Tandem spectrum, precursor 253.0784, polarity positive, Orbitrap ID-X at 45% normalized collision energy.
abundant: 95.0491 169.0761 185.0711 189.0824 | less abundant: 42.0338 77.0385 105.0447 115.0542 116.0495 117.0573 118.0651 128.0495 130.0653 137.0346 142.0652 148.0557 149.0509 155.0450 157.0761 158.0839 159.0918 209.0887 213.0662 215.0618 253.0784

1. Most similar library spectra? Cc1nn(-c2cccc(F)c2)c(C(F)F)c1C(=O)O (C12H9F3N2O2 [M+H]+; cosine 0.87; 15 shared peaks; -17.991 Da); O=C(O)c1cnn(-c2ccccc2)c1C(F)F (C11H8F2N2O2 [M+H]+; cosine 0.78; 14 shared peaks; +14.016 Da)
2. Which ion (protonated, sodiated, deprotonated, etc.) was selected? [M+H]+
3. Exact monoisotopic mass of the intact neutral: 252.0710
4. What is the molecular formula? C12H10F2N2O2
5. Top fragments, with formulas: 213.0662 C12H9N2O2+; 189.0824 C11H10FN2+; 185.0711 C11H9N2O+; 169.0761 C11H9N2+; 159.0918 C10H11N2+
6. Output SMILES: Cc1nn(-c2ccccc2)c(C(F)F)c1C(=O)O
